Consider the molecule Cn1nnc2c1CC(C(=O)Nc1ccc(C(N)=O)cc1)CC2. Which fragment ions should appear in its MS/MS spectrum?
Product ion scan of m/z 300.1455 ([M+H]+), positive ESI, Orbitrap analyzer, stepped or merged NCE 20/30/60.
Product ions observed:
[67.0539, 9.9] "C5H7+"
[79.0539, 5.9] "C6H7+"
[92.0492, 8.0] "C6H6N+"
[93.0570, 27.0] "C6H7N+"
[94.0648, 6.1] "C6H8N+"
[95.0488, 3.7]
[106.0648, 6.1] "C7H8N+"
[107.0601, 8.7] "C6H7N2+"
[108.0805, 44.1]
[110.0710, 3.7] "C5H8N3+"
[120.0442, 32.4] "C7H6NO+"
[136.0867, 20.7] "C7H10N3+"
[146.0235, 4.0] "C8H4NO2+"
[255.1128, 43.3]
[283.1190, 49.9] "C15H15N4O2+"
[300.1456, 100.0] "C15H18N5O2+"
